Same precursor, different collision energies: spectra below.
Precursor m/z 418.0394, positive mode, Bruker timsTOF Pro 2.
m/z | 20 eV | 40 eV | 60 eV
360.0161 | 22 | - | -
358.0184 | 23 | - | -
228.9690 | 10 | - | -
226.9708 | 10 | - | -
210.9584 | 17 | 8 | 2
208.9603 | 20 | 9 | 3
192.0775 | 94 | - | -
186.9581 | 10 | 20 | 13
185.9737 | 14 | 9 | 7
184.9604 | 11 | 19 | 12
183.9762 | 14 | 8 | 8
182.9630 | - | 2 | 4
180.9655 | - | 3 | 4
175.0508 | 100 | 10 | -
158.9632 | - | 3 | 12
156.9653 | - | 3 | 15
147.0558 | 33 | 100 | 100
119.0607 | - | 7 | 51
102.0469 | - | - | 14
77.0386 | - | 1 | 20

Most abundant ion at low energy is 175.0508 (C9H7N2O2+); at high energy it is 147.0558 (C8H7N2O+).
adduct	[M+H]+
fragments	358.0184 C16H13BrN3O2+, 208.9603 C9H6BrO+, 192.0775 C9H10N3O2+, 183.9762 C7H7BrN+, 175.0508 C9H7N2O2+, 156.9653 C6H6Br+, 147.0558 C8H7N2O+, 119.0607 C7H7N2+
formula	C18H16BrN3O4
smiles	O=C(O)CC(NC(=O)Cn1c(=O)[nH]c2ccccc21)c1ccc(Br)cc1
name	3-(4-bromophenyl)-3-[2-(2-oxo-2,3-dihydro-1H-1,3-benzodiazol-1-yl)acetamido]propanoic acid
